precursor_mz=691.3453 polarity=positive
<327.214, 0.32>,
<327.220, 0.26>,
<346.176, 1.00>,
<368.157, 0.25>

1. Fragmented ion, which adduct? [2M+H]+
2. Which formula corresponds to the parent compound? C18H23N3O4
3. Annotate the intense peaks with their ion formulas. 346.176 C18H24N3O4+
4. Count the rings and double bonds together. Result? 9
5. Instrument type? Bruker timsTOF Pro 2
6. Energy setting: 20 eV
7. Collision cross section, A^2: 245.3
